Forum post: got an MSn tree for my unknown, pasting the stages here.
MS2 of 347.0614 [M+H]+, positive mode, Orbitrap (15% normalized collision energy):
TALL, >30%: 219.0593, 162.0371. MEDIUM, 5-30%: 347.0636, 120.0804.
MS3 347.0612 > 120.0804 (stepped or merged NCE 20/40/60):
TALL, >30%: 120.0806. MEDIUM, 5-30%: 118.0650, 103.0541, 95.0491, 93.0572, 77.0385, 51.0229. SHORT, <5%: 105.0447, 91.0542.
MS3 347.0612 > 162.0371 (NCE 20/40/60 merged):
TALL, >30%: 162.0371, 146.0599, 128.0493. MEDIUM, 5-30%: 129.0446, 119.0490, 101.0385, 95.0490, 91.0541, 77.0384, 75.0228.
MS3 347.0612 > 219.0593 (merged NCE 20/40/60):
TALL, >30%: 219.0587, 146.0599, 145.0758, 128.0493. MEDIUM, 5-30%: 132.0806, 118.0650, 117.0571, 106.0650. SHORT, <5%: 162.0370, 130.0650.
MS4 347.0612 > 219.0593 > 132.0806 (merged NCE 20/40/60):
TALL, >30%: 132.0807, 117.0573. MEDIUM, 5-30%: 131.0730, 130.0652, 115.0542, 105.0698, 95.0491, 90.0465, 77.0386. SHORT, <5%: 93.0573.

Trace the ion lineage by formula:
C17H16ClN2O2S+ -(C9H6ClNO2S)-> C8H10N+
C17H16ClN2O2S+ -(C8H8ClNO2)-> C9H8NS+
C17H16ClN2O2S+ -(C6H5ClO)-> C11H11N2OS+
Q: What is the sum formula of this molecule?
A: C17H15ClN2O2S
Q: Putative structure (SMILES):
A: O=C(COc1ccccc1Cl)NC(=S)N1CCc2ccccc21
